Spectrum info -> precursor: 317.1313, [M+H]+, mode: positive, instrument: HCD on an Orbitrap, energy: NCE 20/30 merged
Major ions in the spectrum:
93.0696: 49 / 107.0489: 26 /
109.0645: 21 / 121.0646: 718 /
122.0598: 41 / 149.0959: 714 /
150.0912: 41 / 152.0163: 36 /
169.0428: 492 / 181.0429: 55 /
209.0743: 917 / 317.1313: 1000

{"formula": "C17H20N2O2S", "smiles": "Cc1ccc(OCCCSc2nc(=O)c3c([nH]2)CCC3)cc1"}
